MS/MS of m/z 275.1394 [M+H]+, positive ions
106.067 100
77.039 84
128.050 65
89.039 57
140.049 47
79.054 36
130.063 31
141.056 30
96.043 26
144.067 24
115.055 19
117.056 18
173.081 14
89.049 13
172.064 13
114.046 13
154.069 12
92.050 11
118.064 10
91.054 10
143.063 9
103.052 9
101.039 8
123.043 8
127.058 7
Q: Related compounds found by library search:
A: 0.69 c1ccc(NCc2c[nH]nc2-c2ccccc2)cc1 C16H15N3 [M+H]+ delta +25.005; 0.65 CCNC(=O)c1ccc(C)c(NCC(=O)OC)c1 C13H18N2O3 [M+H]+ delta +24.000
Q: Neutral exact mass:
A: 274.1317
Q: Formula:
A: C15H18N2O3
Q: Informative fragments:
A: 91.054 = benzyl/tropylium, 77.039 = phenyl
Q: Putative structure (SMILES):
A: CCOCc1ccc(NC(=O)Cc2cc(C)on2)cc1
Q: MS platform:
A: Bruker timsTOF Pro 2
Q: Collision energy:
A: 60 eV
Q: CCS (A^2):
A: 164.0
